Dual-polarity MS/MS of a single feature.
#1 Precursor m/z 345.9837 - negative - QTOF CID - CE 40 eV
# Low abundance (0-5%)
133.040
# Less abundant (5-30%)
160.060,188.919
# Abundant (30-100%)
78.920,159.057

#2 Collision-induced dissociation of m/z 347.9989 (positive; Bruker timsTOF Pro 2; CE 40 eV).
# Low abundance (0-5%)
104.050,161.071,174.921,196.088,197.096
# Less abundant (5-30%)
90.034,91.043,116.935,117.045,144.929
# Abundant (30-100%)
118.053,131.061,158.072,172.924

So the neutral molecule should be 346.9910 from 345.9837 as [M-H]-, 346.9916 from 347.9989 as [M+H]+.
Molecular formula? C14H10BrN3O3. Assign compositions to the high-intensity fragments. from the [M-H]- precursor, 78.920 Br-. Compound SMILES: n1oc(-c2coc(Br)c2)nc1-c1ccccc1NC(C)=O. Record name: N-{2-[5-(5-bromofuran-3-yl)-1,2,4-oxadiazol-3-yl]phenyl}acetamide.
